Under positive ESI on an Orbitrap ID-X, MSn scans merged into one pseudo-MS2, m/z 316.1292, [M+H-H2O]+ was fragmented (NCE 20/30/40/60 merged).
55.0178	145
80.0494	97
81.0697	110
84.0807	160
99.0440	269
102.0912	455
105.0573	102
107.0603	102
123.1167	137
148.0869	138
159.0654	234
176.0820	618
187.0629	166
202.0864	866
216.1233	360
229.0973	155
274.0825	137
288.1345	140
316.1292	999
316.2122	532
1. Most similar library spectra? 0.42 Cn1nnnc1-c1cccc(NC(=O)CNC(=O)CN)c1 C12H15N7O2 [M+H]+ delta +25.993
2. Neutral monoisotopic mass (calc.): 333.1325
3. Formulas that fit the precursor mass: C16H19N3O5 (+0.1 ppm), C13H20FN3O6 (-3.4 ppm), C17H20FN3OS (+4.1 ppm); 26 CHNOPSFCl formulas within 5 ppm
4. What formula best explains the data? C16H19N3O5
5. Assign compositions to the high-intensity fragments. 288.1345 C15H18N3O3+; 229.0973 C13H13N2O2+; 187.0629 C11H9NO2+; 176.0820 C9H10N3O+; 102.0912 C5H12NO+; 99.0440 C5H7O2+; 84.0807 C5H10N+; 55.0178 C3H3O+
6. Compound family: Pyrimidines and pyrimidine derivatives
7. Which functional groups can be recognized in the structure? lactam, alcohol, methoxy, pyrimidine
8. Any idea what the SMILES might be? COC1=Cc2c(nc3n(c2=O)C(C)C(=O)NC3(O)C(C)C)OC=C1
